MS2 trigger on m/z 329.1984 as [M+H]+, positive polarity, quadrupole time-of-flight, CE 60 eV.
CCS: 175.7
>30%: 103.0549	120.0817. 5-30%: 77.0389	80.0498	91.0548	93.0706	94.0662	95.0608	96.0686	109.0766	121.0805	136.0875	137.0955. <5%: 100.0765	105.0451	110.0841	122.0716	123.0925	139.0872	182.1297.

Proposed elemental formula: C18H24N4O2. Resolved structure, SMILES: Cn1cc(C2(C)CN(C(=O)C(N)Cc3ccccc3)CCO2)cn1.
